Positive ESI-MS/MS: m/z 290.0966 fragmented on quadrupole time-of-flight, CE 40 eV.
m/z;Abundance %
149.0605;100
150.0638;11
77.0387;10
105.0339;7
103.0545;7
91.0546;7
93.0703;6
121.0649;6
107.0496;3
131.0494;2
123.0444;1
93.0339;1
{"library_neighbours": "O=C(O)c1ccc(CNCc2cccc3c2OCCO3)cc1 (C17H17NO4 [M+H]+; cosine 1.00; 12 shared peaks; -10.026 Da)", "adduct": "[M+H]+", "formula": "C14H15N3O2S", "precursor_ion": "C14H16N3O2S+", "diagnostic_ions": "91.0546 = benzyl/tropylium, 77.0387 = phenyl", "smiles": "c1cc(CNc2nc(C3CC3)ns2)c2c(c1)OCCO2"}
